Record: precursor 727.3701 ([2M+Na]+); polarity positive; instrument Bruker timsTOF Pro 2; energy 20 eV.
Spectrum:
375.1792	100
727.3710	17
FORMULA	C20H24N4O2
PRECURSOR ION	C40H48N8NaO4+
FRAGMENTS	375.1792 C20H24N4NaO2+
